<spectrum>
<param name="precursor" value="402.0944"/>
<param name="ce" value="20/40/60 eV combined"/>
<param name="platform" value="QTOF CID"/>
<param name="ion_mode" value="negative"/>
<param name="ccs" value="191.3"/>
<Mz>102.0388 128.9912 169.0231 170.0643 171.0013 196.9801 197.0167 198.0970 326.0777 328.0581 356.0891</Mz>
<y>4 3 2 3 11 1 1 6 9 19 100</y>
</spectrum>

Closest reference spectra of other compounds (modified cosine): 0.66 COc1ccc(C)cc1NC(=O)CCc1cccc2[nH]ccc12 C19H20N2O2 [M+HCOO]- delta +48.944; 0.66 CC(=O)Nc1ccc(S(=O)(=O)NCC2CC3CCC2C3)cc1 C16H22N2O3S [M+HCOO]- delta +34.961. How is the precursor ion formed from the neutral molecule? [M+HCOO]-. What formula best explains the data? C17H21ClFNO2S. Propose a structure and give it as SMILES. CCSC1(CNC(=O)C2CCOC2c2ccc(Cl)c(F)c2)CC1.
